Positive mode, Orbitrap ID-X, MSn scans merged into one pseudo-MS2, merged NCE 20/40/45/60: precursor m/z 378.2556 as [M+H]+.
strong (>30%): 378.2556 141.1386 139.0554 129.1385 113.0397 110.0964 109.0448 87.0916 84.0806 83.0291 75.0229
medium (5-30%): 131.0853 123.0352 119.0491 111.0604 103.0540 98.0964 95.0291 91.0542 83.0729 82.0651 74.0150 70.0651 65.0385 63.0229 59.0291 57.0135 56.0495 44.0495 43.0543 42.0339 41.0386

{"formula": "C21H32FN3O2", "smiles": "CC(C)N1CCN(C2CCN(C(=O)C(C)Oc3cccc(F)c3)CC2)CC1"}
